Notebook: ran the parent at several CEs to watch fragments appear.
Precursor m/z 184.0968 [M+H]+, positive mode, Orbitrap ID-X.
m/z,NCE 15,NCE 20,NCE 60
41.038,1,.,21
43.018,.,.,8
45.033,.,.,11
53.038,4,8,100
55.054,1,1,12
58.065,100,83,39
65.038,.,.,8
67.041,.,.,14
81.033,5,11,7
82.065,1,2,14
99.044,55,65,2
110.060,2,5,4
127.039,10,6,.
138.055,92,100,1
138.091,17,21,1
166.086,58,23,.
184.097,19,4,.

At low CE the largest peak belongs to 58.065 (C3H8N+); by high CE, 53.038 (C4H5+) is largest.
1. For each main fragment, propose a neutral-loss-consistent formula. 166.086 C9H12NO2+; 138.091 C8H12NO+; 138.055 C7H8NO2+; 127.039 C6H7O3+; 99.044 C5H7O2+; 82.065 C5H8N+; 81.033 C5H5O+; 67.041 C4H5N+
2. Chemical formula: C9H13NO3
3. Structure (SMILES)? O=C(O)C1(C(=O)NC2CC2)CCC1
